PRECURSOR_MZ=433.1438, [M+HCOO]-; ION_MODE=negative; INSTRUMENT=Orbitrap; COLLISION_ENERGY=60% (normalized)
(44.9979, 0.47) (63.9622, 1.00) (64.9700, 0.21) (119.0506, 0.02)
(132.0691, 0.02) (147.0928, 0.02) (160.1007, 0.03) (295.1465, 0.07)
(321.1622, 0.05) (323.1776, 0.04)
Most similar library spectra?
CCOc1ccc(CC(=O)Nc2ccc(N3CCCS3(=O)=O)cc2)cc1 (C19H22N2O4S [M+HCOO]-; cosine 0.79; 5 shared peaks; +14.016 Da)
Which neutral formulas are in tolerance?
C20H24N2O4S (-0.2 ppm), C15H27F2O7P (-1.7 ppm), C22H25ClO4 (+3.8 ppm); 66 CHNOPSFCl formulas within 5 ppm
Which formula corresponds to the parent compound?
C20H24N2O4S
Top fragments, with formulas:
323.1776 C20H23N2O2-; 321.1622 C20H21N2O2-; 295.1465 C18H19N2O2-; 64.9700 HO2S-; 63.9622 O2S-
Calculate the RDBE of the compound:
10
What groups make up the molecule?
amide, methoxy, aniline nitrogen, sulfonamide, benzene ring
Assigned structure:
O=S1(=O)CCCCN1c1ccc(NC(=O)CCc2ccc(OC)cc2)cc1
